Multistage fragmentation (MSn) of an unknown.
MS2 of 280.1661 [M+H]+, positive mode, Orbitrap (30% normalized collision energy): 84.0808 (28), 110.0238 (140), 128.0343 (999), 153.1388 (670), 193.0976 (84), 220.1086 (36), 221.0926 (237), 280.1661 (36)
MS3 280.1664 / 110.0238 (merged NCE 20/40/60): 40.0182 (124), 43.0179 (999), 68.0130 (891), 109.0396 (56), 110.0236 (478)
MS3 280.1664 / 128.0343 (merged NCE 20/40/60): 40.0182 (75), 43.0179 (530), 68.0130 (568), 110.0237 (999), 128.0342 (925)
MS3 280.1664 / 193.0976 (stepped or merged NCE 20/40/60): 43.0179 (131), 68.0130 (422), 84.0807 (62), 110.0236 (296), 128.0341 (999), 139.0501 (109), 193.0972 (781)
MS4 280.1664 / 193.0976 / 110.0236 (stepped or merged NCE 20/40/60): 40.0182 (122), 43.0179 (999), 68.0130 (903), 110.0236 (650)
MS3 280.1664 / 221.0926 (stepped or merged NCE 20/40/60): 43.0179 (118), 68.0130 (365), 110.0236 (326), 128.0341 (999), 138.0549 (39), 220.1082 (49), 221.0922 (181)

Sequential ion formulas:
C14H22N3O3+, minus C9H18N2O gives C5H4NO2+
C14H22N3O3+, minus C4H9NO gives C10H13N2O2+, minus C5H9N gives C5H4NO2+
C14H22N3O3+, minus C3H9N gives C11H13N2O3+
Formula: C14H21N3O3
Smiles: CCCNC(=O)C1CCCN(C(=O)c2ncoc2C)C1
